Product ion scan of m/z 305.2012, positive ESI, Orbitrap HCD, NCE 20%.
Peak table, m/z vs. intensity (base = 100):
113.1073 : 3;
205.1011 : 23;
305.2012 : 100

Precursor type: [M+H]+. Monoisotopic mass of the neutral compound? 304.1939. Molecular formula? C21H24N2. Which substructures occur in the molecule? tertiary amine, benzene ring, piperazine. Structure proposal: c1cccc2c1C=Cc1ccccc1C2CN1CCN(C)CC1.
